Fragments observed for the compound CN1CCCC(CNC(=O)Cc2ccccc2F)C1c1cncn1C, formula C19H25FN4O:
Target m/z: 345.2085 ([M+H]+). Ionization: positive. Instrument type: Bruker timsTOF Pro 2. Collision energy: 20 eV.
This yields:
peak_mz	abundance	Annotation
345.209	100	C19H26FN4O+
314.167	84	C18H21FN3O+
263.156	10	C15H20FN2O+
192.150	16
178.135	5
110.097	26	C7H12N+
83.061	7	C4H7N2+
Ion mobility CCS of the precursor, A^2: 180.8
